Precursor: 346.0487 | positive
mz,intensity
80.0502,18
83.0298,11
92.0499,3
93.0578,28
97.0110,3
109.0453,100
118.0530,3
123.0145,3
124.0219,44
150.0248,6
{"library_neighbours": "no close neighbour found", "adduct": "[M+H]+", "formula": "C16H12FN3OS2", "fragments": "124.0219 C6H6NS+; 109.0453 C7H6F+; 93.0578 C6H7N+", "diagnostic_ions": "109.0453 = fluorobenzyl", "rdbe": "12", "smiles": "O=C(Cc1ccc(F)cc1)Nc1ccc(Sc2nncs2)cc1", "instrument": "Bruker timsTOF Pro 2", "collision_energy": "60 eV", "ccs": "186.3"}
